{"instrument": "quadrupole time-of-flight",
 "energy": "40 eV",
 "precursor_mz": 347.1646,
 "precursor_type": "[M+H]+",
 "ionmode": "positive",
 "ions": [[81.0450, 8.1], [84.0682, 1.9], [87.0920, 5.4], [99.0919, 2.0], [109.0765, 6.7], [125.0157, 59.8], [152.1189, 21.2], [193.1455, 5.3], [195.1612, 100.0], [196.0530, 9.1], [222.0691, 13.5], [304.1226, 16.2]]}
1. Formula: C18H23ClN4O
2. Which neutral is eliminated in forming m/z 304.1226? C2H5N
3. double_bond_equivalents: 9
4. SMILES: C(CCc1cn[nH]c1)N1CCN(C(=O)Cc2ccccc2Cl)CC1
